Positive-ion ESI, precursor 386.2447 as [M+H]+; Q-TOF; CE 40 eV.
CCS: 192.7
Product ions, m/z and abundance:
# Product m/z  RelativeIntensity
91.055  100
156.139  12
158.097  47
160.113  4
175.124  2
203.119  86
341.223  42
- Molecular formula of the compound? C22H31N3O3
- Report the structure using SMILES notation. NC(=O)C1CCC(C(=O)N2CCC3(CCCCO3)CC2)N1Cc1ccccc1
- Library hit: rac-(2R,5S)-1-benzyl-5-{1-oxa-9-azaspiro[5.5]undecane-9-carbonyl}pyrrolidine-2-carboxamide
